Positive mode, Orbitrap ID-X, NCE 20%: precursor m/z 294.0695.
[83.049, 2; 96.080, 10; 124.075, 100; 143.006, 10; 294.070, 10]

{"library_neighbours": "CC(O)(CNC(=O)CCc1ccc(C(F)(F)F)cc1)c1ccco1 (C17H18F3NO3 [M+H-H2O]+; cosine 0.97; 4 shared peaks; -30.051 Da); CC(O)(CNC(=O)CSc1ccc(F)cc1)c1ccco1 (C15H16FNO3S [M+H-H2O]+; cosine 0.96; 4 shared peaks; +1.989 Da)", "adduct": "[M+H-H2O]+", "candidate_formulas": "C10H12F3N3O5 (-0.4 ppm), C15H15ClFNO3 (+1.1 ppm), C9H18F4NO2PS (-1.3 ppm), C24H9N (-2.3 ppm); 30 CHNOPSFCl formulas within 5 ppm", "formula": "C15H15ClFNO3", "groups": "amide; alcohol; benzene ring; furan; aryl fluoride; aryl chloride", "smiles": "CC(O)(CNC(=O)Cc1c(F)cccc1Cl)c1ccco1"}
